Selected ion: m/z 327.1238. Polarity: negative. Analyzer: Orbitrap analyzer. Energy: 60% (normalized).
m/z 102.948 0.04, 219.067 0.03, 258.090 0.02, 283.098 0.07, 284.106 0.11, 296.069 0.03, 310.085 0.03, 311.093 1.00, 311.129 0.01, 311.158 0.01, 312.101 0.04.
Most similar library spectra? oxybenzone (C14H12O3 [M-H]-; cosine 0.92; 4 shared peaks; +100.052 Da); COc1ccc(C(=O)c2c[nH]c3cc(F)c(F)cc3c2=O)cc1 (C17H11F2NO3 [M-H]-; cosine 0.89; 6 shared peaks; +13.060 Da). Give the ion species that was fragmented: [M-H]-. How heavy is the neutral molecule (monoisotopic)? 328.1324. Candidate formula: C20H16N4O. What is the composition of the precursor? C20H15N4O-. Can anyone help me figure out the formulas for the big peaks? 312.101 C19H12N4O-; 311.093 C19H11N4O-; 283.098 C18H11N4-; 219.067 C13H7N4-. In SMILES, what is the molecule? COc1cccc(Nc2cc(C)c(C#N)c3nc4ccccc4n23)c1.
